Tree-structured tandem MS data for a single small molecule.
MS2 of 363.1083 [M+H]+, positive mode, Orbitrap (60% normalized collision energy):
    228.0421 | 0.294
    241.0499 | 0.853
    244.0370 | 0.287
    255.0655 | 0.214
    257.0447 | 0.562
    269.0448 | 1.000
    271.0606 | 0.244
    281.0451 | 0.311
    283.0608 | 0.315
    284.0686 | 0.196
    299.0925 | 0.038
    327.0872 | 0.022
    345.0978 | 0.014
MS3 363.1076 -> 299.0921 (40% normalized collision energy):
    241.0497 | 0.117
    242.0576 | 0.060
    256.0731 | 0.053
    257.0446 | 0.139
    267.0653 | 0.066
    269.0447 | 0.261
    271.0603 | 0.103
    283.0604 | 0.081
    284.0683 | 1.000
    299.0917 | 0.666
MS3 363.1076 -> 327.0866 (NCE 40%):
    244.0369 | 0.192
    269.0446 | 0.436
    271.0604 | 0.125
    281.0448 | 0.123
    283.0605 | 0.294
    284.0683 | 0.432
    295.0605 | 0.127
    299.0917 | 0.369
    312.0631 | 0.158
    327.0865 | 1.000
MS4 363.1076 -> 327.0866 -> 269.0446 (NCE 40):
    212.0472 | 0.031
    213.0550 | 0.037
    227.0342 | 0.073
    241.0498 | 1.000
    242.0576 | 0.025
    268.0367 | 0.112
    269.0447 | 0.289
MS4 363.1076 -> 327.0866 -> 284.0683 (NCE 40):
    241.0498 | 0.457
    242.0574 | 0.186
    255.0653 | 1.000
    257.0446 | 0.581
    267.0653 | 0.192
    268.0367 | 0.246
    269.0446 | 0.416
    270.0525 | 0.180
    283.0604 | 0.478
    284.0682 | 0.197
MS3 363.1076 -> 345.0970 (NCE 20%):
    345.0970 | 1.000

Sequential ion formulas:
C18H19O8+ -(CH4O3)-> C17H15O5+
C18H19O8+ -(H4O2)-> C18H15O6+ -(C3H6O)-> C15H9O5+
C18H19O8+ -(H4O2)-> C18H15O6+ -(C2H3O)-> C16H12O5+
C18H19O8+ -(H2O)-> C18H17O7+
formula	C18H18O8
np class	Polyketides > Xanthones > Methyl xanthones
name	Secosterigmatocystin
smiles	COc1cc(O)c(C(CO)C(O)CO)c2oc3cccc(O)c3c(=O)c12
reported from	Bipolaris sorokiniana, Aspergillus nidulans
